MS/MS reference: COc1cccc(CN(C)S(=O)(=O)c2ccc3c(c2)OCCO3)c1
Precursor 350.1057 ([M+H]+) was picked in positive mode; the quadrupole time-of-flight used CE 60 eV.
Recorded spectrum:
77.0391:18 78.0468:13 91.0549:81 106.0417:11 121.0654:100
Ion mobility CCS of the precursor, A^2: 178.1
